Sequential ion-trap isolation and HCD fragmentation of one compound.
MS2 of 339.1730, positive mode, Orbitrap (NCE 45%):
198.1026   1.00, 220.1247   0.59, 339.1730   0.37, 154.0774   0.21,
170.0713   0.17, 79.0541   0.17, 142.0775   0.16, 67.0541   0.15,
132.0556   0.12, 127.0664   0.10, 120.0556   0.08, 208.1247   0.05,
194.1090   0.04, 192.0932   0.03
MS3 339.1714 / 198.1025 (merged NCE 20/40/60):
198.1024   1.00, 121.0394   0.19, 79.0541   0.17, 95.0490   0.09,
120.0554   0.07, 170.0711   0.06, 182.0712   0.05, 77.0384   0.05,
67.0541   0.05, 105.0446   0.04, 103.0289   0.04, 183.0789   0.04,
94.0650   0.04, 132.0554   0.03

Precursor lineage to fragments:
C18H20FN6+, minus C6H8FN3 gives C12H12N3+
Question: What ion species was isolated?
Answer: [M+H]+
Question: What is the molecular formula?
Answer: C18H19FN6
Question: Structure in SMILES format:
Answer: CCc1ncnc(N2CCC3CN(c4ccc(C#N)cn4)CC32)c1F
